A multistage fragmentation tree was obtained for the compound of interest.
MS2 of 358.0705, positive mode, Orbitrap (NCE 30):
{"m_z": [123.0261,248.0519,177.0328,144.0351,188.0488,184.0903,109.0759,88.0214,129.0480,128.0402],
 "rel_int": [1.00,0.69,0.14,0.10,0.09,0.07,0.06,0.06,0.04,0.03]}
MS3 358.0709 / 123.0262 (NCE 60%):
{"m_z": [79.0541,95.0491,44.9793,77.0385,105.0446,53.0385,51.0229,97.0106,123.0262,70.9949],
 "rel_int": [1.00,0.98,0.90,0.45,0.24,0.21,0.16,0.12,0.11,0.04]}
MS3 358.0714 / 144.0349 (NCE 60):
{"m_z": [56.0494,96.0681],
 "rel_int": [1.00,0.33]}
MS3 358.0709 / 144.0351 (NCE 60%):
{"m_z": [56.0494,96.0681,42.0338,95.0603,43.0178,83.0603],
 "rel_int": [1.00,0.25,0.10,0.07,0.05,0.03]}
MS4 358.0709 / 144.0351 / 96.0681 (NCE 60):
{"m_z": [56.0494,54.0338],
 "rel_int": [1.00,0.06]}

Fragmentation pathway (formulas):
C14H20N3O2S3+, minus C7H13N3O2S2 gives C7H7S+
The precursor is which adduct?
[M+H]+
Chemical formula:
C14H19N3O2S3
Predicted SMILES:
c1ccsc1C1CCN(S(=O)(=O)c2cn(C)c(C)n2)CCS1
